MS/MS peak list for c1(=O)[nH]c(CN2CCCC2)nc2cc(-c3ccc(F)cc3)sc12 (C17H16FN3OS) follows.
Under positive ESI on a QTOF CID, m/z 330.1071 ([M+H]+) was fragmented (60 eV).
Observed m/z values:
mz 84.0811 intens 1.00 = C5H10N+
mz 158.0406 intens 0.17
mz 229.0236 intens 0.09 = C12H6FN2S+
mz 247.0343 intens 0.07 = C12H8FN2OS+
mz 232.0236 intens 0.07
mz 204.0283 intens 0.07
mz 230.0076 intens 0.05 = C12H5FNOS+
mz 133.0453 intens 0.05
mz 220.0230 intens 0.04
mz 148.0564 intens 0.04
mz 177.0176 intens 0.02
mz 140.0496 intens 0.02
Collision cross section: 180.7
